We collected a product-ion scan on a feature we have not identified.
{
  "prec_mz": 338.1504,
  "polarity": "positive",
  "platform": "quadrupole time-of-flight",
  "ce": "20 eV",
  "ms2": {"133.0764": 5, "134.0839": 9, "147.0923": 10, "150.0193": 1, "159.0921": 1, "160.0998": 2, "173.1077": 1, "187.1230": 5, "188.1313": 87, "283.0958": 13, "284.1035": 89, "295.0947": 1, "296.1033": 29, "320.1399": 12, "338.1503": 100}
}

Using [M+H]+, the arithmetic 338.1504 - 1.0073 gives 337.1431 Da for M.
50 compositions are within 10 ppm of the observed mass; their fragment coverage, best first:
C19H19N3O3 +1.4 ppm, 99%
C9H17F2N9O3 +2.6 ppm, 99%
C10H21FN7O3P +1.1 ppm, 95%
C17H21F2N3S +2.1 ppm, 95%
C11H21ClFN7O2 +0.6 ppm, 93%
Rather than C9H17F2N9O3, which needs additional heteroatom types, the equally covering C19H19N3O3 is selected (+1.4 ppm, RDBE 12).
Fragment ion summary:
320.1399 C19H18N3O2+, loss of water (H2O)
296.1033 C16H14N3O3+, loss of C3H6
284.1035 C15H14N3O3+, loss of C4H6
283.0958 C15H13N3O3+, loss of C4H7
188.1313 C12H16N2+, loss of C7H4NO3
147.0923 C9H11N2+, loss of C10H9NO3
134.0839 C8H10N2+, loss of C11H10NO3
Proposed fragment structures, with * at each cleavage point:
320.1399 *C(=O)c1ccc(C(=O)N2CCN(CC3CC3)c3ccccc32)nc1
296.1033 *CN1CCN(C(=O)c2ccc(C(=O)O)cn2)c2ccccc21
284.1035 *N1CCN(C(=O)c2ccc(C(=O)O)cn2)c2ccccc21
283.0958 *N1CCN(C(=O)c2ccc(C(=O)O)cn2)c2ccccc21
Structure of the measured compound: 6-[4-(cyclopropylmethyl)-1,2,3,4-tetrahydroquinoxaline-1-carbonyl]pyridine-3-carboxylic acid, C19H19N3O3, O=C(O)c1ccc(C(=O)N2CCN(CC3CC3)c3ccccc32)nc1.
